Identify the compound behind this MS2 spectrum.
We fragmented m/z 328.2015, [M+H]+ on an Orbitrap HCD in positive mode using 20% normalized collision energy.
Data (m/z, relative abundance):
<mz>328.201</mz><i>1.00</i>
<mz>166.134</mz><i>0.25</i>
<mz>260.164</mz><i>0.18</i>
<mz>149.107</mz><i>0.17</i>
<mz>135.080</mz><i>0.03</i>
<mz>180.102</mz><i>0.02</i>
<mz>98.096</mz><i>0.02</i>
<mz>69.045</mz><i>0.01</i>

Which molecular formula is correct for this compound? C19H25N3O2
Which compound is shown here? 2-(4-ethoxyphenyl)-N-[4-(1H-pyrazol-1-yl)cyclohexyl]acetamide
Canonical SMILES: CCOc1ccc(CC(=O)NC2CCC(n3cccn3)CC2)cc1
